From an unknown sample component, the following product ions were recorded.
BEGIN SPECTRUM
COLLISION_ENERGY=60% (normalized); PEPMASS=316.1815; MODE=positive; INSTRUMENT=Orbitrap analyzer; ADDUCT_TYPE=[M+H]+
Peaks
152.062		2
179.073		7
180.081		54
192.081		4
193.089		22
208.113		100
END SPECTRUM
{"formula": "C21H21N3", "name": "cmp-5", "smiles": "CCn1c2ccccc2c2cc(CNCc3ccccn3)ccc21"}
